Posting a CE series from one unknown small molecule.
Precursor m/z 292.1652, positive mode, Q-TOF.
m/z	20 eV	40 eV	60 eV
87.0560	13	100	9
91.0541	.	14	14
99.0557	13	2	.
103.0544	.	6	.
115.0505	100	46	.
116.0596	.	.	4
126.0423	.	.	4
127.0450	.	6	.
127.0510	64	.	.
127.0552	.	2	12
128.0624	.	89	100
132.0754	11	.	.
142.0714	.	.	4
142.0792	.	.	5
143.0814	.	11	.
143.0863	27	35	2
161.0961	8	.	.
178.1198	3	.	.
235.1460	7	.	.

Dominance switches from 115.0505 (C4H7N2O2+) to 128.0624 (C10H8+) across the collision energy range.
Question: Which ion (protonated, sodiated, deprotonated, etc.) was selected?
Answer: [M+H]+
Question: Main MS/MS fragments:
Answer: 143.0863 C11H11+, 143.0814 C6H11N2O2+, 128.0624 C10H8+, 127.0552 C10H7+, 127.0510 C5H7N2O2+, 115.0505 C4H7N2O2+, 99.0557 C4H7N2O+, 91.0541 C7H7+
Question: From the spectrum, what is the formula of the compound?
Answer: C15H21N3O3
Question: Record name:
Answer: 2-amino-N-[({[(2S,3R)-2-phenyloxolan-3-yl]methyl}carbamoyl)methyl]acetamide
Question: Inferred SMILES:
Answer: NCC(=O)NCC(=O)NCC1CCOC1c1ccccc1
